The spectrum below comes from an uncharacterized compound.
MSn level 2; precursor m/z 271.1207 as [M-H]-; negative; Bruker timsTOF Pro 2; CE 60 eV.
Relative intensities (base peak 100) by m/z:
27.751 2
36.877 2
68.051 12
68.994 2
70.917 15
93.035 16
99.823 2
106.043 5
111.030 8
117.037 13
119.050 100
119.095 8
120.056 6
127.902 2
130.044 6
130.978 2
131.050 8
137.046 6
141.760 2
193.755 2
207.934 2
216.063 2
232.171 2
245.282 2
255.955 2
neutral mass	272.1273
precursor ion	C14H15N4O2-
fragments	137.046 C5H5N4O-, 131.050 C9H7O-, 119.050 C8H7O-, 111.030 C3H3N4O-, 93.035 C6H5O-, 68.051 C4H6N-
formula	C14H16N4O2
rdbe	9
groups	amide; benzene ring
smiles	CCn1nncc1C(=O)NCC1Cc2ccccc2O1
